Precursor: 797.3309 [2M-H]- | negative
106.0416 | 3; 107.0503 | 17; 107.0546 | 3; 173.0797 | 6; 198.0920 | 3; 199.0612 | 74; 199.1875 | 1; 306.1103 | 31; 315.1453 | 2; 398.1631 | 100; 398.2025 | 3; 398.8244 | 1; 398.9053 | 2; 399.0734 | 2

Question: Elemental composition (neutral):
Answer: C23H21N5O2
Question: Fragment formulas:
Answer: 398.1631 C23H20N5O2-, 199.0612 C10H7N4O-, 107.0503 C7H7O-
Question: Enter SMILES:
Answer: O=C(Cc1cccc(OCc2cccnc2)c1)Nc1ccc(-c2nc(C)n[nH]2)cc1
Question: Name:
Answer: N-[4-(3-methyl-1H-1,2,4-triazol-5-yl)phenyl]-2-{3-[(pyridin-3-yl)methoxy]phenyl}acetamide
Question: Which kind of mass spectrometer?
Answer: Bruker timsTOF Pro 2
Question: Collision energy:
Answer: 60 eV
Question: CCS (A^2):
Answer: 285.8
